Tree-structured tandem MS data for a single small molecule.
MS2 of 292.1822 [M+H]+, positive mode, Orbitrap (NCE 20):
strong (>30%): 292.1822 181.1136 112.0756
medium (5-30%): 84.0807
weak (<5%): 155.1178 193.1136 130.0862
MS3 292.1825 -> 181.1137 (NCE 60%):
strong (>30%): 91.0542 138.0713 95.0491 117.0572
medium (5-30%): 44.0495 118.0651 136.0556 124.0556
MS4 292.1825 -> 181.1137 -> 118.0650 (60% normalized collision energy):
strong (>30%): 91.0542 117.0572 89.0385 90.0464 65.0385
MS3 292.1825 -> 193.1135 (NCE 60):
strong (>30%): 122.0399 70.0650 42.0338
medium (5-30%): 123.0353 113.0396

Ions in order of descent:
C16H23FN3O+ -(C6H9NO)-> C10H14FN2+ -(C2H6FN)-> C8H8N+
C16H23FN3O+ -(C5H9NO)-> C11H14FN2+
Formula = C16H22FN3O
Smiles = CC1(C(=O)N2CCN(c3ccccc3F)CC2)CCNC1
